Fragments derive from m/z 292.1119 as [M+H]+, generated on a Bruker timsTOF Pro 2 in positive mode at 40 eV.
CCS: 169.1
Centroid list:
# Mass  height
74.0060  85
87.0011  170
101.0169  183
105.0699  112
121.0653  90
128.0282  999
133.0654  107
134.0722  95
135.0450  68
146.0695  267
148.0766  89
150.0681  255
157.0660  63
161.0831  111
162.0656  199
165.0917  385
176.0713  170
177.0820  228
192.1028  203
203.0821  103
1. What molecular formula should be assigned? C14H17N3O2S
2. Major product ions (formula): 192.1028 C11H14NO2+; 176.0713 C10H10NO2+; 165.0917 C10H13O2+; 128.0282 C4H6N3S+; 101.0169 C3H5N2S+
3. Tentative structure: COc1cc2c(cc1OC)CN(c1nc(C)ns1)CC2
4. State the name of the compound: 6,7-dimethoxy-2-(3-methyl-1,2,4-thiadiazol-5-yl)-1,2,3,4-tetrahydroisoquinoline
